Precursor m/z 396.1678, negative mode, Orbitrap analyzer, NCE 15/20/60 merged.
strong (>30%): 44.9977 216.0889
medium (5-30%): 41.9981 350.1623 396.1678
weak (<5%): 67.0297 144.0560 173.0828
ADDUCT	[M+HCOO]-
CANDIDATE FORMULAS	C19H21N5O2 (+0.2 ppm), C14H24F3N5S (-2.4 ppm), C8H24ClF2N9O2 (-3.9 ppm), C17H26N3O3P (-4.5 ppm); 20 CHNOPSFCl formulas within 5 ppm
FORMULA	C19H21N5O2
PRECURSOR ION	C20H22N5O4-
FRAGMENTS	350.1623 C19H20N5O2-, 216.0889 C10H10N5O-, 41.9981 CNO-
RDBE	12
GROUPS	methoxy; urea; benzene ring; pyridine; imidazole
SMILES	COc1cccc(CCNC(=O)NCc2ccc(-n3ccnc3)nc2)c1
